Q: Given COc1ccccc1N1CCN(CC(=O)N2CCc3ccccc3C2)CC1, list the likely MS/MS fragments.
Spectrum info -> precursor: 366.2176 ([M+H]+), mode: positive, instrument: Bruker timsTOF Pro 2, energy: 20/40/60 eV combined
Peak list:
{"ions": [[70.0654,14,"C4H8N+"],[120.0448,4,"C7H6NO+"],[121.0651,3,"C8H9O+"],[134.0603,11,"C8H8NO+"],[146.0896,5],[162.0917,16,"C10H12NO+"],[175.0870,9,"C10H11N2O+"],[177.1027,5,"C10H13N2O+"],[189.1028,3,"C11H13N2O+"],[190.1106,63,"C11H14N2O+"],[205.1339,70,"C12H17N2O+"],[366.2184,100,"C22H28N3O2+"]]}
CCS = 195.8
